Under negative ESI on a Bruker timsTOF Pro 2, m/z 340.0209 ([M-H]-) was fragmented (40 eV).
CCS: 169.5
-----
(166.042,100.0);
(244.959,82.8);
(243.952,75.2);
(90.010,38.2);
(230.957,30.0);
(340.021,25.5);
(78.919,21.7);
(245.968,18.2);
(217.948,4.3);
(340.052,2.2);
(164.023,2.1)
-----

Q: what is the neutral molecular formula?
C15H12BrN5
Canonical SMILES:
Cn1nccc1CNc1c(C#N)cnc2c(Br)cccc12
